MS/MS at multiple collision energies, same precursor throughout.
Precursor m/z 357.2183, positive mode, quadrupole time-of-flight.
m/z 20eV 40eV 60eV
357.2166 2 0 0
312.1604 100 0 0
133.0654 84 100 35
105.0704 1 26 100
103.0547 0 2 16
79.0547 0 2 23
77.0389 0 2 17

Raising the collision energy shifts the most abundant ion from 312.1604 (C19H22NO3+) to 105.0704 (C8H9+).
adduct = [M+H]+
formula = C21H28N2O3
smiles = COc1ccc(C(CNC(=O)c2cc(C)cc(C)c2)N(C)C)cc1OC
